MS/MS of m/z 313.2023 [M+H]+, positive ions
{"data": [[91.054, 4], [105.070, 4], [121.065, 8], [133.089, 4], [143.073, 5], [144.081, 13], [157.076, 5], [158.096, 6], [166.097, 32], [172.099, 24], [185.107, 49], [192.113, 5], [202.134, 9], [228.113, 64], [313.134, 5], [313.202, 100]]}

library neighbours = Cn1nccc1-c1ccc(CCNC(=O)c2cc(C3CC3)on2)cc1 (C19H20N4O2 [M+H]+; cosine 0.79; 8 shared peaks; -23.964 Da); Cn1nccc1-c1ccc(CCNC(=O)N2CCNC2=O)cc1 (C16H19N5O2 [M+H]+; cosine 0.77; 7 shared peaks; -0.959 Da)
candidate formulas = C18H24N4O (0.0 ppm), C10H26ClFN8 (-0.9 ppm), C10H28N6O3S (+2.1 ppm), C13H24F4N4 (+4.2 ppm), C11H21FN10 (+5.0 ppm); 10 CHNOPSFCl formulas within 5 ppm
formula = C18H24N4O
fragments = 228.113 C13H14N3O+; 202.134 C12H16N3+; 185.107 C12H13N2+; 172.099 C11H12N2+; 157.076 C10H9N2+
smiles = Cn1nccc1-c1ccc(CCNC(=O)NC2CCCC2)cc1
instrument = Orbitrap ID-X
collision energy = stepped or merged NCE 20/45/60
